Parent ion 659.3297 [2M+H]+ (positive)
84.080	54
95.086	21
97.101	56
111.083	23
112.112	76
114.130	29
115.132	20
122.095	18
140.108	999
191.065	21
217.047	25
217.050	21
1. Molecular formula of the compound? C19H23NO4
2. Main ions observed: 140.108 C8H14NO+
3. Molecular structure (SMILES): CCC1CCCCN1C(=O)Cc1cc(=O)oc2cc(OC)ccc12
4. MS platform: Bruker timsTOF Pro 2
5. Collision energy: 60 eV
